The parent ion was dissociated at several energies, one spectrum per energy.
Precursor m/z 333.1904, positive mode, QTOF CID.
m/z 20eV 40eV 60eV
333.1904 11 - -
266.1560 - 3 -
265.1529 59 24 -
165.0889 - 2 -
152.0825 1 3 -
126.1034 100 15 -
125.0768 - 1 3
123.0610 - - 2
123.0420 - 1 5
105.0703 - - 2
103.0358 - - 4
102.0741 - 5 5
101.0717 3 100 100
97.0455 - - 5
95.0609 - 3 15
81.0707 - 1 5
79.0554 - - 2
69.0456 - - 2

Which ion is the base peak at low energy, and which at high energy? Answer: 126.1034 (C6H12N3+) and 101.0717 (C4H9N2O+), respectively.
What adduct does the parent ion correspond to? [M+H]+
Assigned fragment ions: 265.1529 C12H20F3N2O+, 126.1034 C6H12N3+, 101.0717 C4H9N2O+, 95.0609 C5H7N2+
Top-ranked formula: C15H23F3N4O
Write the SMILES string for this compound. CN(CCn1cccn1)C(=O)NC1CCCCC1CC(F)(F)F
Name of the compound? 3-methyl-3-[2-(1H-pyrazol-1-yl)ethyl]-1-[(1S,2S)-2-(2,2,2-trifluoroethyl)cyclohexyl]urea
